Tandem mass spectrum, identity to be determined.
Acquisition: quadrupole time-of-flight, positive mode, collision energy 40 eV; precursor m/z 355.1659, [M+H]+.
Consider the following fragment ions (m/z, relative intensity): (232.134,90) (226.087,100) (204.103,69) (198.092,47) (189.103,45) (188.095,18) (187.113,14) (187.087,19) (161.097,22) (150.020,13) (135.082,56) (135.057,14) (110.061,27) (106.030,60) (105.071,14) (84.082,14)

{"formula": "C20H22N2O4", "smiles": "Cc1ccc(OC2CCN(C(=O)c3ccc(C(=O)O)nc3)CC2)cc1C", "name": "5-[4-(3,4-dimethylphenoxy)piperidine-1-carbonyl]pyridine-2-carboxylic acid"}
